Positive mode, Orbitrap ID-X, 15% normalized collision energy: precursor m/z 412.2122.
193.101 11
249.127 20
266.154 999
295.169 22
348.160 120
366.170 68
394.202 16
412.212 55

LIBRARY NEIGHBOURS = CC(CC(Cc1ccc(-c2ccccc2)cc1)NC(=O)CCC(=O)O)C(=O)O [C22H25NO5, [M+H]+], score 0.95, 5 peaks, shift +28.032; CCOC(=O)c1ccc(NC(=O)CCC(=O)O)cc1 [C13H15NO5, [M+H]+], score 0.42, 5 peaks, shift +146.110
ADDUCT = [M+H]+
FORMULA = C24H29NO5
CLASS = Benzene and substituted derivatives / Biphenyls and derivatives
SMILES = CCOC(=O)C(C)CC(Cc1ccc(-c2ccccc2)cc1)NC(=O)CCC(=O)O
NAME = Sacubitril
